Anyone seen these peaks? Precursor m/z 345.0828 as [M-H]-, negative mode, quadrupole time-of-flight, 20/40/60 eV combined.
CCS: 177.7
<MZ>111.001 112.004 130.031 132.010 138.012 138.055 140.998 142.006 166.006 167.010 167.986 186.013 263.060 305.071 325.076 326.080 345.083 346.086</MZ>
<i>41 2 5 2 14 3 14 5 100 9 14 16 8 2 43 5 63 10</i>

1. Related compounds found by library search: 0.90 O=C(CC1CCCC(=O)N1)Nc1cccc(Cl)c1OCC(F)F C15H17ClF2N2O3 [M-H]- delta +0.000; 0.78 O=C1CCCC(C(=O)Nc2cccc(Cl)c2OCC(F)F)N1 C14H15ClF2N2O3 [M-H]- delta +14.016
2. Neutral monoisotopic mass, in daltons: 346.0896
3. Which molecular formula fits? C15H17ClF2N2O3
4. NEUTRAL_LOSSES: FH (hydrogen fluoride) to 325.076
5. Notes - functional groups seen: amide, lactam, benzene ring, aryl chloride
6. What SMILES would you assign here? O=C(CC1CCCC(=O)N1)Nc1ccc(Cl)cc1OCC(F)F
